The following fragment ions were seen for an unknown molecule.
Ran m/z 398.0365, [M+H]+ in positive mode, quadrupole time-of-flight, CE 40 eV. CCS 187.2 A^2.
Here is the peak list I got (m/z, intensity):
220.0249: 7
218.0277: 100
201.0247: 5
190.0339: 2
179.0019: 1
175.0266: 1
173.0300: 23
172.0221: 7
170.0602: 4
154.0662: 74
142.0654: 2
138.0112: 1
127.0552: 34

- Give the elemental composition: C19H12ClN3O3S
- What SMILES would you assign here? O=S1(=O)c2cccc3cccc(c23)N1Cc1nc(-c2cccc(Cl)c2)no1
